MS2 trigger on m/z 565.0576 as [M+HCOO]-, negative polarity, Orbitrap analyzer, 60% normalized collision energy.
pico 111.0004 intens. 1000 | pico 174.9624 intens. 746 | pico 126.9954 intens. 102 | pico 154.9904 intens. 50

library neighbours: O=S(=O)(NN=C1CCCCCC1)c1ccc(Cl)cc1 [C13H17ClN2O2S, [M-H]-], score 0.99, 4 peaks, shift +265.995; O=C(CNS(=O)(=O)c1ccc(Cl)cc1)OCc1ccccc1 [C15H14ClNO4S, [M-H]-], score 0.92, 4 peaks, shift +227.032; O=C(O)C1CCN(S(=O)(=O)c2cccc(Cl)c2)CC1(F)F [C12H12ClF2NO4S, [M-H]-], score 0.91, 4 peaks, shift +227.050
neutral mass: 520.0595
formula: C20H17ClF4N4O4S
fragments: 174.9624 C6H4ClO2S-, 111.0004 C6H4Cl-
class: Azoles / Oxadiazoles
groups: amide; sulfonamide; benzene ring; trifluoromethyl; aryl fluoride; aryl chloride
name: Avagacestat
smiles: NC(=O)C(CCC(F)(F)F)N(Cc1ccc(-c2ncon2)cc1F)S(=O)(=O)c1ccc(Cl)cc1
